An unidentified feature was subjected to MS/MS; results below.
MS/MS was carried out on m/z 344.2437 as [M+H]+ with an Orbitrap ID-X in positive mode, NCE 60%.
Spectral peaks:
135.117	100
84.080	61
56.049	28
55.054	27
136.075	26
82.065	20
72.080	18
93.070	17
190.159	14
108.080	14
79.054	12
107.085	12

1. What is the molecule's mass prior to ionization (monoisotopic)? 343.2372
2. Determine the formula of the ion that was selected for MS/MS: C19H30N5O+
3. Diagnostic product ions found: 84.080 = tetrahydropyridinium (piperidine type)
4. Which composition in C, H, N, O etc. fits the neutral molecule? C19H29N5O
5. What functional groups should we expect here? amide, secondary amine, piperidine
6. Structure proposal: Cc1c(C(=O)NC23CC4CC(CC(C4)C2)C3)nnn1C1CCNCC1
